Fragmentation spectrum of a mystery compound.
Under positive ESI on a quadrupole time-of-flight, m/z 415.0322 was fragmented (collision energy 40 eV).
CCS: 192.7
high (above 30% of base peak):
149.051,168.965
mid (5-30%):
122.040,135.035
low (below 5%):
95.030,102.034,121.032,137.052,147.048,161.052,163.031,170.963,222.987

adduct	[M+H]+
neutral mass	414.0240
precursor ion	C17H13BrFN6O+
fragments	168.965 C7H6Br+, 163.031 C8H4FN2O+, 149.051 C8H6FN2+, 137.052 C7H6FN2+, 135.035 C7H4FN2+, 95.030 C6H4F+
formula	C17H12BrFN6O
rdbe	14
groups	benzene ring; aryl fluoride; aryl bromide
smiles	Fc1ccccc1-c1noc(Cn2nnnc2Cc2ccc(Br)cc2)n1
